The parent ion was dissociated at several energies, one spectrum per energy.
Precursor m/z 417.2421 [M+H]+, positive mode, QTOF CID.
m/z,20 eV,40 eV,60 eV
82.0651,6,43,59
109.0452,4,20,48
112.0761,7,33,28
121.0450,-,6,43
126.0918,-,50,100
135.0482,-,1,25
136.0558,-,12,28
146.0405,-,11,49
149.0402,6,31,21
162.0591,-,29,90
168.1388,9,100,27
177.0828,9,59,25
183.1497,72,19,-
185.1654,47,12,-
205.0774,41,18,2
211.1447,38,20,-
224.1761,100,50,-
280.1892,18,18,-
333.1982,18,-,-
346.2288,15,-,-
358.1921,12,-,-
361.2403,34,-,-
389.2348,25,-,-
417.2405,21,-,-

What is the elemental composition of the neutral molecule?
C21H29FN6O2
Best-matching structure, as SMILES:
Cc1nnnn1C(Cc1ccc(F)cc1)C(=O)N1CCC(C(=O)N(C)C(C)C)CC1
